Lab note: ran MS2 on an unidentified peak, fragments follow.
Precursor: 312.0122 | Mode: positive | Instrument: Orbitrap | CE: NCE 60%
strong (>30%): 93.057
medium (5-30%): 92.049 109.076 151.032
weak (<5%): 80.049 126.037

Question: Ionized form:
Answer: [M+H]+
Question: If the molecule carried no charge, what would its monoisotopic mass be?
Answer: 311.0051
Question: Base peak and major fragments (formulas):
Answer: 151.032 C7H7N2S+; 93.057 C6H7N+; 92.049 C6H6N+
Question: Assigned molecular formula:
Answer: C13H11Cl2N3S
Question: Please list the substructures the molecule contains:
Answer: aniline nitrogen, benzene ring, pyridine, aryl chloride
Question: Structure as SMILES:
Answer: SC(=NCc1cccnc1)Nc1ccc(Cl)c(Cl)c1
